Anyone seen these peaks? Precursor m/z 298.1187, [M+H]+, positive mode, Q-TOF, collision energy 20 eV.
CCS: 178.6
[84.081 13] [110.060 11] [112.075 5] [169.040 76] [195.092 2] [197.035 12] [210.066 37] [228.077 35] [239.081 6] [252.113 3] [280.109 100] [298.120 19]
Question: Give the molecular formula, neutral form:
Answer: C16H15N3O3
Question: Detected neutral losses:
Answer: H2O (water) to 280.109
Question: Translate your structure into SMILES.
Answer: C1C(O)CC1N(C)C(=O)c1cc(-c2cccc(C#N)c2)no1
